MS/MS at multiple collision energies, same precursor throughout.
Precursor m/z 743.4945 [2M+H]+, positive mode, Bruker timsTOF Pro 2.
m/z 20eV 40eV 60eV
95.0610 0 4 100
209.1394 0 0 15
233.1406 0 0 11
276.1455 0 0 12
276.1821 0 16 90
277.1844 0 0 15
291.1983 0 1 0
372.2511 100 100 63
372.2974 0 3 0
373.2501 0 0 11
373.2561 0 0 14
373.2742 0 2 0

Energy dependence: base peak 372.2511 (C19H30N7O+) at low CE -> 95.0610 (C5H7N2+) at high CE.
Fragments	372.2511 C19H30N7O+, 276.1821 C14H22N5O+, 233.1406 C12H17N4O+, 95.0610 C5H7N2+
Formula	C19H29N7O
Smiles	Cc1nc(C(=O)N(Cc2cnn(C)c2)C(C)C)nc(N2CCC(N)C2)c1C
